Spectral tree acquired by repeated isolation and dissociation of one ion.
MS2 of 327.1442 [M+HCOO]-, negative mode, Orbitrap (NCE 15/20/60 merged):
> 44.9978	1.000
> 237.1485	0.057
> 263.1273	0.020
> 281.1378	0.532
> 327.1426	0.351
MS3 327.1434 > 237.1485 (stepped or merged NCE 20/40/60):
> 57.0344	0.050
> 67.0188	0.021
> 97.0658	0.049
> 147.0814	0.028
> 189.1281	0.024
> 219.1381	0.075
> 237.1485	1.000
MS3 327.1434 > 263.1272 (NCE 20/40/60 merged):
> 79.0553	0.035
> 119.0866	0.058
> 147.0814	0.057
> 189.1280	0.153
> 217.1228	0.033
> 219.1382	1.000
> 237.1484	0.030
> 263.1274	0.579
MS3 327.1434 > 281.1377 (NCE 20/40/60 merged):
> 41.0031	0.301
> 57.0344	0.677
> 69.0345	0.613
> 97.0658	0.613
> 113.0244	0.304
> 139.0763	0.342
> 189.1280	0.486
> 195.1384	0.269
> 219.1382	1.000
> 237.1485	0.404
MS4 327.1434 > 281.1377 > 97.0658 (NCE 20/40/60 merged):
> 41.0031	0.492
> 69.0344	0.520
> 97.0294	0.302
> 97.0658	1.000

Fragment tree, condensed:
C16H23O7- -(C2H2O4)-> C14H21O3-
C16H23O7- -(CH4O3)-> C15H19O4-
C16H23O7- -(CH2O2)-> C15H21O5- -(C9H12O4)-> C6H9O-
- Elemental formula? C15H22O5
- What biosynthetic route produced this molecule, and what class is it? Terpenoids; Sesquiterpenoids; Lactarane sesquiterpenoids
- Elucidated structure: CC1(CO)CC2C(O)C3=C(CC(C)(O)C2C1)C(=O)OC3
- Compound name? Lactarorufin B
- Give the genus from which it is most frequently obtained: Lactarius
